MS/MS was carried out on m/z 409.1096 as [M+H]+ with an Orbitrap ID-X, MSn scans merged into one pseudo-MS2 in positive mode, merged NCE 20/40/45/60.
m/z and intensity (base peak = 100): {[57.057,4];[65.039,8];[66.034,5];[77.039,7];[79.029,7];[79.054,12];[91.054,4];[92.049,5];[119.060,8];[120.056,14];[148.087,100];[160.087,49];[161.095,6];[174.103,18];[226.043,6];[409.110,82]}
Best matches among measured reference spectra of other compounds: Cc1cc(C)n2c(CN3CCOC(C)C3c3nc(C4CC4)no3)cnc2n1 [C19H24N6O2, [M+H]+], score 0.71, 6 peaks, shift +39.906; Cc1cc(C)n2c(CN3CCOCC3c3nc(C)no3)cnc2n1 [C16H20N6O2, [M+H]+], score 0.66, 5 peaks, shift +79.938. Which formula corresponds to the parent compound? C18H21ClN4O3S. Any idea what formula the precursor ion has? C18H22ClN4O3S+. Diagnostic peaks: 77.039 = phenyl. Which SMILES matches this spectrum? c1(C2CC2)ccc(N2CC(N(C)S(=O)(=O)c3ccc(OC)c(Cl)c3)C2)nn1.
